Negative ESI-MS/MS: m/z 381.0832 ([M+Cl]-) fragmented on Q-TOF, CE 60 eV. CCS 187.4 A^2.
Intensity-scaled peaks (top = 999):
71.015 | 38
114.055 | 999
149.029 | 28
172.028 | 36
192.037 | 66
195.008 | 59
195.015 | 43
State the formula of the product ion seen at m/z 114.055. C5H8NO2-. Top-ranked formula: C15H17F3N2O4. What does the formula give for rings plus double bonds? 7. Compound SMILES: COc1ccc(C(NC(=O)NC2CC(C(=O)O)C2)C(F)(F)F)cc1. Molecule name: 3-({[2,2,2-trifluoro-1-(4-methoxyphenyl)ethyl]carbamoyl}amino)cyclobutane-1-carboxylic acid.
